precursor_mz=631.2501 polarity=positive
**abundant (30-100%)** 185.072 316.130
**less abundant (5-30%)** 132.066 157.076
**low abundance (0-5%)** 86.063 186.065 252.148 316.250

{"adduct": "[2M+H]+", "formula": "C16H17N3O4", "fragments": "316.130 C16H18N3O4+, 185.072 C11H9N2O+, 157.076 C10H9N2+, 132.066 C5H10NO3+", "smiles": "O=C(O)C1COCCN1C(=O)Cc1ccc(-n2cccn2)cc1", "instrument": "Bruker timsTOF Pro 2", "collision_energy": "40 eV", "ccs": "234.2"}
